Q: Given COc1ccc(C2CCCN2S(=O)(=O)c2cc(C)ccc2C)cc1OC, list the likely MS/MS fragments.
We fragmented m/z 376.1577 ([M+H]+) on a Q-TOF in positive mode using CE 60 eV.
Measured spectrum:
91.0549 21, 105.0705 43, 115.0549 24, 117.0705 34, 129.0703 23, 133.0659 22, 144.0574 22, 145.0654 100, 159.0812 42, 160.0891 99, 161.0683 49, 176.0836 24
Collision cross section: 180.2
